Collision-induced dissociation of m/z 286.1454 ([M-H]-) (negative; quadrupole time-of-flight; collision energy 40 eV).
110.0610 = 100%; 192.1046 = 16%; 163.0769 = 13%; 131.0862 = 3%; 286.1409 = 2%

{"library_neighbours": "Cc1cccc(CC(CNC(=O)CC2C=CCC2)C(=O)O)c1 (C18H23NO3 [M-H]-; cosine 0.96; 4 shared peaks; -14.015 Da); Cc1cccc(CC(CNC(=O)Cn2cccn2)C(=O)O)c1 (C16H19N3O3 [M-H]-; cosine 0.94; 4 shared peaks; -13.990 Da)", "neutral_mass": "287.1521", "formula": "C17H21NO3", "groups": "carboxylic acid; amide; benzene ring", "smiles": "Cc1cccc(CC(CNC(=O)C2CC=CC2)C(=O)O)c1"}
